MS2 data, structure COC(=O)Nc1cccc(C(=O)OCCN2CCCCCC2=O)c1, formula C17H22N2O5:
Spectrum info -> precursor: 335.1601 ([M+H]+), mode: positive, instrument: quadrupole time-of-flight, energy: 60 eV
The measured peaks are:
- LOW, below 5%: 150.056; 107.037; 97.065; 96.081; 85.052; 84.081; 79.042; 77.039
- MID, 5-30%: 146.024; 135.032; 118.029; 112.113; 98.060; 90.034; 69.070
- HIGH, above 30% of base peak: 140.108
CCS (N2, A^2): 171.1
